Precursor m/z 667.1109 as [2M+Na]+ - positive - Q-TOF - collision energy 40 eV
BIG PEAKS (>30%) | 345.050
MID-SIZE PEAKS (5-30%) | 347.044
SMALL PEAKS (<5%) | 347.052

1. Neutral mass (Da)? 322.0599
2. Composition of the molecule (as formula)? C12H13F3N2O3S
